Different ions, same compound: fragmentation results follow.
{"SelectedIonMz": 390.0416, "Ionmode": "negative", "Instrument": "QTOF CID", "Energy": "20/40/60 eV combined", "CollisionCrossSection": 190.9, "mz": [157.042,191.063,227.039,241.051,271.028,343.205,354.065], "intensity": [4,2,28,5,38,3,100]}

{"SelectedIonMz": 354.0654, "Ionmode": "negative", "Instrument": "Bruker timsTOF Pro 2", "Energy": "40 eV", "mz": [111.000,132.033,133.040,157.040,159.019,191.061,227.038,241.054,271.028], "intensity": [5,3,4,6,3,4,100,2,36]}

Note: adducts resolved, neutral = 355.0722 from 390.0416 as [M+Cl]-; 355.0727 from 354.0654 as [M-H]-.
Q: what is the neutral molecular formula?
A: C18H14ClN3O3
Q: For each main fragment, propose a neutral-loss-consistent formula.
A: from the [M+Cl]- precursor, 354.065 C18H13ClN3O3-, 271.028 C14H8ClN2O2-
Q: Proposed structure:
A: Cc1cc(C(=O)Nc2ccccc2NC(=O)c2ccc(Cl)cc2)on1
